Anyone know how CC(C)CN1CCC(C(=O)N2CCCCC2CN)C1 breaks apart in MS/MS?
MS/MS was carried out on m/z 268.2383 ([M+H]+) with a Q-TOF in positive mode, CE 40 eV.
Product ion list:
pic 154.1233 / 100
pic 165.1398 / 88
pic 151.1238 / 30
pic 98.0972 / 28
pic 250.2281 / 28
pic 126.1283 / 16
pic 98.0610 / 10
Ion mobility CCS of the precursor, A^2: 170.7
